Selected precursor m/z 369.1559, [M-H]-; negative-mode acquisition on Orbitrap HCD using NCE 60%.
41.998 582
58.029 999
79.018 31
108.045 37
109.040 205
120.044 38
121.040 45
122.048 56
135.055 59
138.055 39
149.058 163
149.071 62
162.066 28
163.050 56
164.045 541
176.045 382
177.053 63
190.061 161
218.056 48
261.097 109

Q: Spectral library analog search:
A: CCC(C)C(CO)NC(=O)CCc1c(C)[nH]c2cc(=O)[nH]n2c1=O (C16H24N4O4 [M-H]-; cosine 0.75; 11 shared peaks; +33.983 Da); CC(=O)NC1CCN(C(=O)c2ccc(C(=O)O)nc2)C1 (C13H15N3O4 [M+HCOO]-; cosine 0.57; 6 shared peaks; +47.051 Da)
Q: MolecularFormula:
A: C19H22N4O4
Q: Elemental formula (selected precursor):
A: C19H21N4O4-
Q: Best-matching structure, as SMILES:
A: Cc1[nH]c2cc(=O)[nH]n2c(=O)c1CCC(=O)NC(CO)Cc1ccccc1
Q: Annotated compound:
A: N-(1-benzyl-2-hydroxy-ethyl)-3-(5-methyl-2,7-dioxo-1,4-dihydropyrazolo[1,5-a]pyrimidin-6-yl)propanamide
